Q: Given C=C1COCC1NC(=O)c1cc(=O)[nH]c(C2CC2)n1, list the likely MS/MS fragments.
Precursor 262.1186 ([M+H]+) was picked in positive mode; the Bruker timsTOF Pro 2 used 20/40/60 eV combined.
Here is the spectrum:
68.0140 35, 68.0498 253, 82.0656 24, 83.0492 401, 135.0555 284, 162.0666 186, 163.0504 178, 176.0827 22, 180.0770 858, 204.0784 26, 244.1078 120, 262.1190 999
